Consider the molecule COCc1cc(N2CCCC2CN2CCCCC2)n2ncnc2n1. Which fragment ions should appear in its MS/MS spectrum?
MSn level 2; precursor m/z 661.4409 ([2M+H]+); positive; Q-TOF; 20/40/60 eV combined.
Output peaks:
# small [≤ 5 %]
133.052, 147.066, 167.155
# medium [5–30 %]
246.133
# large [> 30 %]
331.224
